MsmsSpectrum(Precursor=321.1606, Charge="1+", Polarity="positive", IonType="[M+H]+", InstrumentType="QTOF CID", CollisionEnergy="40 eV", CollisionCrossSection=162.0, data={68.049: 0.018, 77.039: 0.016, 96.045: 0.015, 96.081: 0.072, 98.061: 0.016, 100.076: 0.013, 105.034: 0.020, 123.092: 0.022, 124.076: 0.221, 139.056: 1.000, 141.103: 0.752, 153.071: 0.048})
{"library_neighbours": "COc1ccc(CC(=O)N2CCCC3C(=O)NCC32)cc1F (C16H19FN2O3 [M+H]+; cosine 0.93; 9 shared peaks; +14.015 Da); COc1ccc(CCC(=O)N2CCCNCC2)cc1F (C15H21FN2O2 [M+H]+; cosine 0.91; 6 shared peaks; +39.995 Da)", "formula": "C17H21FN2O3", "name": "(4aR,7aS)-1-[3-(3-fluoro-4-methoxyphenyl)propanoyl]-octahydro-1H-pyrrolo[3,4-b]pyridin-5-one", "smiles": "COc1ccc(CCC(=O)N2CCCC3C(=O)NCC32)cc1F"}
